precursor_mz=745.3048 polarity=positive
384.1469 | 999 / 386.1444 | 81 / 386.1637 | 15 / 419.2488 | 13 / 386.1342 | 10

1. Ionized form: [2M+Na]+
2. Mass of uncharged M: 361.1572
3. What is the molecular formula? C17H23N5O2S
4. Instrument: Bruker timsTOF Pro 2
5. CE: 60 eV
6. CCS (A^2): 257.7
